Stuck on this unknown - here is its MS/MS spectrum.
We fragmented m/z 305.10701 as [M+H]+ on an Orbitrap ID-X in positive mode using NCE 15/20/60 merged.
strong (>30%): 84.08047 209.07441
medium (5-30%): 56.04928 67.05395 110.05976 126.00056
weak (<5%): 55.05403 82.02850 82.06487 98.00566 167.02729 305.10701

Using [M+H]+, the arithmetic 305.10701 - 1.0073 gives 304.0997 Da for M.
Only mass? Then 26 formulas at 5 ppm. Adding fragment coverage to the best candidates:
C14H16N4O2S +1.1 ppm, 100%
C11H17FN4O3S -2.7 ppm, 100%
C12H21N2O3PS -4.3 ppm, 100%
Fragment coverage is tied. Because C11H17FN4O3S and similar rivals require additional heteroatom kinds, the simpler C14H16N4O2S is chosen (+1.1 ppm; RDBE 9).
Which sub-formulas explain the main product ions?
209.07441 C10H13N2OS+, loss of C4H4N2O
126.00056 C5H4NOS+, loss of C9H13N3O
110.05976 C6H8NO+, loss of C8H9N3OS
84.08047 C5H10N+, loss of C9H7N3O2S; tetrahydropyridinium (piperidine type)
67.05395 C5H7+, loss of C9H10N4O2S
56.04928 C3H6N+, loss of C11H11N3O2S
55.05403 C4H7+, loss of C10H10N4O2S
What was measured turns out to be O=C(Nc1cccs1)N1CCCC(Oc2cccnn2)C1, i.e. C14H16N4O2S.
